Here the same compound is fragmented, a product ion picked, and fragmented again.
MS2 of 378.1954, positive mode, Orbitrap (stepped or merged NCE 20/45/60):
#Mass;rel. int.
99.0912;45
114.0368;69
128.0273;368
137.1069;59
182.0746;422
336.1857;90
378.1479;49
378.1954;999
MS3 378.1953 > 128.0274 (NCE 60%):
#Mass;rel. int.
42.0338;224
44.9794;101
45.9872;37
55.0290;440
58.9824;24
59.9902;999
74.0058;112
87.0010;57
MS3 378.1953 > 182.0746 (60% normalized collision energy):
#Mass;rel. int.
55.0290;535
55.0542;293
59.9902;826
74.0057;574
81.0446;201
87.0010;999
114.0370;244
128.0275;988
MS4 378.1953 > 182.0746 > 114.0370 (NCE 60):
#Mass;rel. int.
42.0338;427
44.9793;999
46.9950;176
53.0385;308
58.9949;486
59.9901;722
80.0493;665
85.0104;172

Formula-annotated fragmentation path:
C18H28N5O2S+ -(C14H22N2O2)-> C4H6N3S+
C18H28N5O2S+ -(C10H16N2O2)-> C8H12N3S+
ADDUCT: [M+H]+
FORMULA: C18H27N5O2S
SMILES: CC(=O)N1CCN(CC#CCOC2CCN(c3nc(C)ns3)CC2)CC1
